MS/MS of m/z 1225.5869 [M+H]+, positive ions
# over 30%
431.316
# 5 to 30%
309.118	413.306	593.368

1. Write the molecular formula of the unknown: C57H92O28
2. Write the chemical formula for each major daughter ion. 593.368 C33H53O9+, 309.118 C12H21O9+
3. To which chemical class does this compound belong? Steroids and steroid derivatives / Steroidal glycosides
4. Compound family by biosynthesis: Terpenoids; Steroids
5. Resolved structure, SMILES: CC1OC(OC2C(CO)OC(OC3CCC4(C)C(=CCC5C4CCC4(C)C5CC5OC6(CCC(C)(COC7OC(CO)C(O)C(O)C7O)O6)C(C)C54)C3)C(OC3OC(CO)C(O)C(OC4OC(CO)C(O)C(O)C4O)C3O)C2O)C(O)C(O)C1O
6. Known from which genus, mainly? Avena
7. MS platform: Orbitrap ID-X
8. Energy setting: NCE 15
